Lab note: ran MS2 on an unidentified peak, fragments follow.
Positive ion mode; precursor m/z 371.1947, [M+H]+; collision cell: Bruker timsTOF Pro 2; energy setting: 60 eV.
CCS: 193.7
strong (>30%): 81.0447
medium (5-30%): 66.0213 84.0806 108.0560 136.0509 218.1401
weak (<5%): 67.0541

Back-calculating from [M+H]+, 371.1947 - 1.0073 yields a neutral mass of 370.1874 Da.
Taking C17H22N8O2 from the 64 candidates at 10 ppm (+2.3 ppm error, RDBE 11).
Interpreting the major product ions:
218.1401 C11H16N5+, loss of C6H7N3O2
136.0509 C6H6N3O+, loss of C11H17N5O
108.0560 C5H6N3+, loss of C12H17N5O2
84.0806 C5H10N+, loss of C12H13N7O2
81.0447 C4H5N2+, loss of C13H18N6O2
67.0541 C5H7+, loss of C12H16N8O2
Solution: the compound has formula C17H22N8O2 and SMILES CNc1cnc(C(=O)NC2CCCC2NC(=O)c2cnc(NC)cn2)cn1.
